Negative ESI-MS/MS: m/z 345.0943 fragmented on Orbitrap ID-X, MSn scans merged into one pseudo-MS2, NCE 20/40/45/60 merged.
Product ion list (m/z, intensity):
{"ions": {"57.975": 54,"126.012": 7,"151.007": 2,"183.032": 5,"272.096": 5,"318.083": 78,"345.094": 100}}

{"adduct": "[M-H]-", "formula": "C17H19ClN4S", "fragments": "318.083 C16H17ClN3S-; 272.096 C15H15ClN3-; 126.012 C6H5ClN-; 57.975 CNS-", "neutral_losses": "CHN (hydrogen cyanide) to 318.083", "groups": "aniline nitrogen; nitrile; benzene ring; aryl chloride", "smiles": "CC1CCC2(CC1)C(Nc1cccc(Cl)c1)=NC(=S)N2CC#N"}
